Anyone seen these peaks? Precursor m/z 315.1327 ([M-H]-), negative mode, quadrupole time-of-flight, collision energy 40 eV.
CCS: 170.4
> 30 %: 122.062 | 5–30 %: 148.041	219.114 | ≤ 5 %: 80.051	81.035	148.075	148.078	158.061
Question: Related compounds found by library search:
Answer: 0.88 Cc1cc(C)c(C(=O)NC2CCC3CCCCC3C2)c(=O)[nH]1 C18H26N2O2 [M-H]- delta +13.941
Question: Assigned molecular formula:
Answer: C15H19F3N2O2
Question: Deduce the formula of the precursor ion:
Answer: C15H18F3N2O2-
Question: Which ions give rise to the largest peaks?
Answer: 219.114 C12H15N2O2-; 148.041 C8H6NO2-; 122.062 C7H8NO-; 81.035 C5H5O-; 80.051 C5H6N-
Question: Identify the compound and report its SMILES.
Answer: Cc1cc(C)c(C(=O)N(CCC(F)(F)F)CC2CC2)c(=O)[nH]1
